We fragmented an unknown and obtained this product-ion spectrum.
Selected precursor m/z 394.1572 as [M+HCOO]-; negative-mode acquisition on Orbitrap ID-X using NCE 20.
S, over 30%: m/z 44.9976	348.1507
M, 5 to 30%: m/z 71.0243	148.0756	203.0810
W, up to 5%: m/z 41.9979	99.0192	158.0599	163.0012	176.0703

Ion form [M+HCOO]-; neutral M computed as 394.1572 - 44.9982 = 349.1590.
formula_candidates=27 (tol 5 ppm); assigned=C18H21F2N3O2; error=-3.4 ppm; rdbe=9
The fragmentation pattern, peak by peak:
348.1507 C18H20F2N3O2-, loss of formic acid from the adduct (CH2O2)
203.0810 C11H11N2O2-, loss of C8H11F2NO2
148.0756 C9H10NO-, loss of C10H12F2N2O3
71.0243 C2H3N2O-, loss of C17H19F2NO3
41.9979 CNO-, loss of C18H22F2N2O3; cyanate
Fragment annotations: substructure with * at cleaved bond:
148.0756 *NC(=O)CCc1ccccc1
71.0243 *c1noc(*)n1
Match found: C18H21F2N3O2 / O=C(CCc1ccccc1)NCc1nc(C2CCC(F)(F)CC2)no1
